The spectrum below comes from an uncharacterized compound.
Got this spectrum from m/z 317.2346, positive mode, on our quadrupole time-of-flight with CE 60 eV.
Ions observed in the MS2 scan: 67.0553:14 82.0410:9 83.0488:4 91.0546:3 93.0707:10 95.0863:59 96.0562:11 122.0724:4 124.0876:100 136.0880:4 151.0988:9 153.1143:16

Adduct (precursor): [M+H]+
Composition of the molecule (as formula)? C18H28N4O
Q: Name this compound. 1-(1-methylcyclohex-3-ene-1-carbonyl)-3-[4-(propan-2-yl)-4H-1,2,4-triazol-3-yl]piperidine
Can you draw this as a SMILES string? C1CCC(c2nncn2C(C)C)CN1C(=O)C1(C)CC=CCC1
